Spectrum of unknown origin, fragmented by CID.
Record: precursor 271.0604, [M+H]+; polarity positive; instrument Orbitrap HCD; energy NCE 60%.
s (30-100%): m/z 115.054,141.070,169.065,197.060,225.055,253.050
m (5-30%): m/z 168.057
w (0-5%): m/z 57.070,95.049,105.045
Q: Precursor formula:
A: C15H11O5+
Q: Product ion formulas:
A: 253.050 C15H9O4+; 225.055 C14H9O3+; 197.060 C13H9O2+
Q: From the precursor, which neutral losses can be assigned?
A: H2O (water) to 253.050
Q: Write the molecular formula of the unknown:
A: C15H10O5
Q: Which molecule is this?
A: Alternaphenol B
Q: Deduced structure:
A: Cc1cc(O)c2c(=O)c3c(O)cccc3c(=O)oc2c1
